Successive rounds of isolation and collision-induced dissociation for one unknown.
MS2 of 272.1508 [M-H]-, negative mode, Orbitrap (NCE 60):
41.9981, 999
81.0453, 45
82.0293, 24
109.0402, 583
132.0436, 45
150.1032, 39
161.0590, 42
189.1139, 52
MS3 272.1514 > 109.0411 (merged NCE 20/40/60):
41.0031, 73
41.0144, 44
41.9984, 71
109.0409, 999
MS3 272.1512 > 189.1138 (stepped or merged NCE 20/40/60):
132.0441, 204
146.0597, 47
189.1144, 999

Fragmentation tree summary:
C14H18N5O- -(C9H13N3)-> C5H5N2O-
- Neutral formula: C14H19N5O
- What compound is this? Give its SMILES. Cc1cc(=O)[nH]c(CNc2cc(CC(C)C)ncn2)n1
